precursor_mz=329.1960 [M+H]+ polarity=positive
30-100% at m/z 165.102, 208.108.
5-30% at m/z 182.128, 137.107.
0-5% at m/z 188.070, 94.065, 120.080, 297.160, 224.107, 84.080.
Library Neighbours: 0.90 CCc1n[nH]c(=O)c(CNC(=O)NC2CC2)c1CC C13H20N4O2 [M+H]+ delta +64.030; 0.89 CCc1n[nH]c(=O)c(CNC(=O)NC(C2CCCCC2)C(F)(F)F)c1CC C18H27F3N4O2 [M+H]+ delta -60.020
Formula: C18H24N4O2
Fragments: 208.108 C10H14N3O2+; 182.128 C9H16N3O+; 165.102 C9H13N2O+
Smiles: Cc1c(C2CCN(C(=O)NCCc3ccccc3)CC2)noc1N
Name: 4-(5-AMINO-4-METHYL-1,2-OXAZOL-3-YL)-N-(2-PHENYLETHYL)PIPERIDINE-1-CARBOXAMIDE
Instrument: Orbitrap ID-X
Collision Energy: NCE 30%
